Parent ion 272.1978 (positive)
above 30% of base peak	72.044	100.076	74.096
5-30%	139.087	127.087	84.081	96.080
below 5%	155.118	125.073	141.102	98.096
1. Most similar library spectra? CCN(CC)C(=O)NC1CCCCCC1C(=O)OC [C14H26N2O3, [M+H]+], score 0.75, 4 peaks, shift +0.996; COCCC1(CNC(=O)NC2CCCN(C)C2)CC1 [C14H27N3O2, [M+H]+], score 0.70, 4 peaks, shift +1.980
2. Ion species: [M+H]+
3. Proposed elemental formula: C13H25N3O3
4. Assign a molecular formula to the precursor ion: C13H26N3O3+
5. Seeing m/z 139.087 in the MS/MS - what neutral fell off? C6H15NO2
6. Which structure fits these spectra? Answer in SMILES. CCN(CC)C(=O)NC1CCN(C(=O)COC)CC1
7. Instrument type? Bruker timsTOF Pro 2
8. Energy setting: 40 eV
9. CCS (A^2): 161.1
